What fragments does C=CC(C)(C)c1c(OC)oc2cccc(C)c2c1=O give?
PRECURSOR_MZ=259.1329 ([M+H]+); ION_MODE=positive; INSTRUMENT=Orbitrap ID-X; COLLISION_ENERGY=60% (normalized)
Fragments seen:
m/e                  RelativeIntensity
91.0539              18
115.0539             9
134.0360             21
135.0438             18
145.0646             35
149.0595             100
173.0598             7
203.0703             16
